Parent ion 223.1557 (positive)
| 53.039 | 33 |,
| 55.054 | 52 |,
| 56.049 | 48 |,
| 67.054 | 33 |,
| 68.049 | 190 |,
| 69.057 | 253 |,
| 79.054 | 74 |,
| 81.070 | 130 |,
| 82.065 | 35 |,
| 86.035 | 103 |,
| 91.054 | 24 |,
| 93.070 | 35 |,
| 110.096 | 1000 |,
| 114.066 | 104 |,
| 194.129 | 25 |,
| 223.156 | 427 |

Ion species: [M+H]+. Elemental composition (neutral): C11H18N4O. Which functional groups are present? secondary amine; pyrrolidine. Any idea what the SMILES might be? CCn1c(C2NCCC2C2CC2)n[nH]c1=O. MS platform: Orbitrap ID-X, MSn scans merged into one pseudo-MS2. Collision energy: NCE 15/20/40/60 merged.
